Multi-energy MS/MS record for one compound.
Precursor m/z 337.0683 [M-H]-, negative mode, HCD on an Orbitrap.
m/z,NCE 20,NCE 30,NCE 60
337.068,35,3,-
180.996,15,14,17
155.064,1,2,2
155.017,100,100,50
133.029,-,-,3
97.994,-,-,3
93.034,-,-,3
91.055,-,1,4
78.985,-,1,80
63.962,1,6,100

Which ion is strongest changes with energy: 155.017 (C7H7O2S-) at the low end, 63.962 (O2S-) at the high end.
{"formula": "C15H18N2O3S2", "smiles": "C(C(=O)Nc1nc(C(C)(C)C)cs1)S(=O)(=O)c1ccccc1"}
